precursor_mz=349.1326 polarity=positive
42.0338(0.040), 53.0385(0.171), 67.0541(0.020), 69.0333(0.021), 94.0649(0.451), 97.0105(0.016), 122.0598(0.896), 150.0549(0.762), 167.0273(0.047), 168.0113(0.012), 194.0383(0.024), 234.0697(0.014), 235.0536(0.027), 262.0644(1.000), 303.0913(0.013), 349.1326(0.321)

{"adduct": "[M+H]+", "formula": "C16H20N4O3S", "fragments": "262.0644 C12H12N3O2S+; 150.0549 C8H8NO2+; 122.0598 C7H8NO+; 94.0649 C6H8N+; 53.0385 C4H5+", "rdbe": "9", "smiles": "Cc1nc(C2CC2)oc1C(=O)Nc1nc(CN2CCOCC2)cs1", "instrument": "Orbitrap ID-X, MSn scans merged into one pseudo-MS2", "collision_energy": "NCE 20/30/40/60 merged"}
